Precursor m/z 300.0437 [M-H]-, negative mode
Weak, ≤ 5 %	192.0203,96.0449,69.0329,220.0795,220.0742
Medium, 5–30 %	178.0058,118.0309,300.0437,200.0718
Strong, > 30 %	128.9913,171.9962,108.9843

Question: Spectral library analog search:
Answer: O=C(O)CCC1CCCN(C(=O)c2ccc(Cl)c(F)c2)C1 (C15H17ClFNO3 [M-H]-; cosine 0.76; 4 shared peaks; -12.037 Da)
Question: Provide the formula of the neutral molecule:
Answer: C13H13ClFNO4
Question: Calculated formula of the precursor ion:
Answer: C13H12ClFNO4-
Question: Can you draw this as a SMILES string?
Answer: O=C(c1ccc(Cl)cc1F)N1CCC(O)(C(=O)O)CC1
Question: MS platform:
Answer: Bruker timsTOF Pro 2
Question: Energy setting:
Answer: 40 eV
Question: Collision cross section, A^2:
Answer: 168.9
